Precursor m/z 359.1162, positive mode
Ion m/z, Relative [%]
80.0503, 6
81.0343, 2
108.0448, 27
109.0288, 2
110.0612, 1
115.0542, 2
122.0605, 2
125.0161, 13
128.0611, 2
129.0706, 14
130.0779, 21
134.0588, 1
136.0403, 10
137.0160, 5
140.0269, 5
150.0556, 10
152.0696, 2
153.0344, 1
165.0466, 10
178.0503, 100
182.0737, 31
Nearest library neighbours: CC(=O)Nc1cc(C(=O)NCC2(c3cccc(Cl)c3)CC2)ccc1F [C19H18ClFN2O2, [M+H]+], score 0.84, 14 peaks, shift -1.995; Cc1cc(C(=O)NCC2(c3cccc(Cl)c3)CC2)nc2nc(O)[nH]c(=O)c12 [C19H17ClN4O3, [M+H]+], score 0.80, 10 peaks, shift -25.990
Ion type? [M+H]+
Formulas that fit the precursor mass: C18H11FN8 (-0.4 ppm), C19H19ClN2O3 (+1.4 ppm), C16H26Cl2F2S (-3.1 ppm); 106 CHNOPSFCl formulas within 10 ppm
Q: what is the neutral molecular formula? C19H19ClN2O3
Major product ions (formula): 182.0737 C10H13ClN+; 178.0503 C9H8NO3+; 165.0466 C10H10Cl+; 150.0556 C8H8NO2+; 130.0779 C10H10+; 129.0706 C10H9+; 125.0161 C7H6Cl+; 108.0448 C6H6NO+
Are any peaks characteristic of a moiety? 125.0161 = chlorobenzyl
Which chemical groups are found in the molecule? amide; phenol; benzene ring; aryl chloride
What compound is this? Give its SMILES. c1c(Cl)cccc1C1(CNC(=O)c2cc(NC(C)=O)ccc2O)CC1
MS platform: Bruker timsTOF Pro 2
Which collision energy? 40 eV
CCS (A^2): 183.6
